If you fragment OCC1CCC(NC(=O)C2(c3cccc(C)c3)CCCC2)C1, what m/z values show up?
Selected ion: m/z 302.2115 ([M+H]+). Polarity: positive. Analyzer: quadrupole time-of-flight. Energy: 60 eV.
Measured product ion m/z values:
77.0388  0.07
79.0544  0.11
81.0703  0.04
103.0546  0.05
105.0701  1.00
